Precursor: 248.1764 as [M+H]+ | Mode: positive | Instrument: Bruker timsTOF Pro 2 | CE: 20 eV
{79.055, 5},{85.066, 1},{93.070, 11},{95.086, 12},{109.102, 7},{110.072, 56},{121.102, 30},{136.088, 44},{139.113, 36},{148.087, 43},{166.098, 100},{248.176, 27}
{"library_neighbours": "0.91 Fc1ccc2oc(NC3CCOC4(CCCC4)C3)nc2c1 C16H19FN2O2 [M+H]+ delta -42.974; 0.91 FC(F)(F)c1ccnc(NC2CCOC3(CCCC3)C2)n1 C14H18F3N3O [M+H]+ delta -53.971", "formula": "C14H21N3O", "precursor_ion": "C14H22N3O+", "rdbe": "6", "smiles": "n1ccc(C)nc1NC1CCOC2(CCCC2)C1"}
